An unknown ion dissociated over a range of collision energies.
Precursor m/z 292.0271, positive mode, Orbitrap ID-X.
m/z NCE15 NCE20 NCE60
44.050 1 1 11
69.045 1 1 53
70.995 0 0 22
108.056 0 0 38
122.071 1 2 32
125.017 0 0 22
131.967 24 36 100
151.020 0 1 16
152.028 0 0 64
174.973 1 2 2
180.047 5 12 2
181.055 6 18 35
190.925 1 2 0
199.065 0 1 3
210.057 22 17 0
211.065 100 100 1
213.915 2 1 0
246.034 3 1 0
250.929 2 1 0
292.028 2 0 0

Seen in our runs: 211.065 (C8H11N4OS+) tops the low-energy scan, 131.967 (C4H3ClNS+) tops the high-energy scan.
adduct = [M+H]+
fragments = 211.065 C8H11N4OS+; 210.057 C8H10N4OS+; 181.055 C7H9N4S+; 180.047 C7H8N4S+; 152.028 C6H6N3S+; 131.967 C4H3ClNS+; 125.017 C5H5N2S+; 108.056 C5H6N3+
formula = C8H10ClN5O3S
smiles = CN1COCN(Cc2cnc(Cl)s2)C1=N[N+](=O)[O-]
name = Thiamethoxam
